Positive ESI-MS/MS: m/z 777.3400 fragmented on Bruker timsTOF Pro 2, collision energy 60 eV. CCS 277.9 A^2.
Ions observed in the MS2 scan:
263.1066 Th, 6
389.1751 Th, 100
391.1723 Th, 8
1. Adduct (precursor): [2M+H]+
2. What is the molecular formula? C20H25ClN4O2
3. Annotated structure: O=C(CCC1CCCO1)Nc1ccc(Cl)c(-c2nnc3n2CCCCC3)c1
